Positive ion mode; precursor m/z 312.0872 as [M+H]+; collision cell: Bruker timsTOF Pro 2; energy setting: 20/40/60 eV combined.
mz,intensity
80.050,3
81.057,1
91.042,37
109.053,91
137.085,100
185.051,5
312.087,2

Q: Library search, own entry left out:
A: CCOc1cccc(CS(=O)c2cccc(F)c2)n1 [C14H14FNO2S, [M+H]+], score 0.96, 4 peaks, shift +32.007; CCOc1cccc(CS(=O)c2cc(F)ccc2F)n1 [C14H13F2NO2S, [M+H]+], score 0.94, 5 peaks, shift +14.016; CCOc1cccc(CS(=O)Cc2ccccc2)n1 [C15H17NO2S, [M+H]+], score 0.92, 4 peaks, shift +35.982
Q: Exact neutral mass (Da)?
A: 311.0792
Q: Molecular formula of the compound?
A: C15H15F2NO2S
Q: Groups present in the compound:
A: benzene ring; pyridine; aryl fluoride
Q: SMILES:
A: CCOc1cccc(CS(=O)Cc2c(F)cccc2F)n1
Q: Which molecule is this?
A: 2-{[(2,6-difluorophenyl)methanesulfinyl]methyl}-6-ethoxypyridine
